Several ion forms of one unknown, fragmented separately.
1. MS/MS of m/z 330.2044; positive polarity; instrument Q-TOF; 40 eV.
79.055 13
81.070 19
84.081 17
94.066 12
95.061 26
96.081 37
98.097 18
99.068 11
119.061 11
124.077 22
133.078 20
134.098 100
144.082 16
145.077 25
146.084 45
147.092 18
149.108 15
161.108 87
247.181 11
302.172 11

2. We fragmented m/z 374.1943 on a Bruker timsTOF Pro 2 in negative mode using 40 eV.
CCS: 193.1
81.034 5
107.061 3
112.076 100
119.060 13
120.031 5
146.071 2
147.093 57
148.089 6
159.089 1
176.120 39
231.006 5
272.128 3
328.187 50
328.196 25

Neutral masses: 329.1971 from 330.2044 as [M+H]+; 329.1961 from 374.1943 as [M+HCOO]-.
Anyone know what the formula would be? C16H23N7O
Which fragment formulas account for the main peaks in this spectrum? from the [M+HCOO]- precursor, 328.187 C16H22N7O-; 120.031 C4H2N5-; 119.060 C7H7N2-; 112.076 C6H10NO-; 81.034 C5H5O-
Structure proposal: CC1CC(CNC(=O)CC2CCC2)CN1c1ccc2nnnn2n1
Name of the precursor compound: 2-cyclobutyl-N-[(5-methyl-1-{[1,2,3,4]tetrazolo[1,5-b]pyridazin-6-yl}pyrrolidin-3-yl)methyl]acetamide
